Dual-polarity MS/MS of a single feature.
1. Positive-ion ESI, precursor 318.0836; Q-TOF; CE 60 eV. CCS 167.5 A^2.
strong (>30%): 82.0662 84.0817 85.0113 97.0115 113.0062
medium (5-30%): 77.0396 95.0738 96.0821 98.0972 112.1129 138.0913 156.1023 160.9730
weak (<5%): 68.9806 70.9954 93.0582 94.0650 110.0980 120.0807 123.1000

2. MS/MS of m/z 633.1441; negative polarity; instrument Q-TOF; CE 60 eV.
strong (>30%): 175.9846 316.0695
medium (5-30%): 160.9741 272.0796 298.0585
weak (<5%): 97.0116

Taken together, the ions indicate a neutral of 317.0763 from 318.0836 as [M+H]+; 317.0757 from 633.1441 as [2M-H]-.
FORMULA	C13H19NO4S2
FRAGMENTS	from the [M+H]+ precursor, 98.0972 C6H12N+; 97.0115 C5H5S+; 85.0113 C4H5S+; 84.0817 C5H10N+; 82.0662 C5H8N+
SMILES	Cc1ccsc1S(=O)(=O)N1CCC(CCC(=O)O)CC1
